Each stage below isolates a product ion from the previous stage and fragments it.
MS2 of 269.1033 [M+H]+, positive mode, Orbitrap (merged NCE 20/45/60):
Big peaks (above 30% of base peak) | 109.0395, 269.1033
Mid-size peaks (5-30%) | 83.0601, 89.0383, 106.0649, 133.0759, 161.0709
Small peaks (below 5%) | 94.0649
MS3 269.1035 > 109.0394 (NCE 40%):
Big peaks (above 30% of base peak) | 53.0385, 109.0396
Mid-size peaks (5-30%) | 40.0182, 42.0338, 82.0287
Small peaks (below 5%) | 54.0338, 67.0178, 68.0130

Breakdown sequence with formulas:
C14H13N4O2+ -(C9H8N2O)-> C5H5N2O+
From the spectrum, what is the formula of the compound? C14H12N4O2
Canonical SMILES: o1cncc1-c1cccc(NC(=O)c2cn[nH]c2C)c1
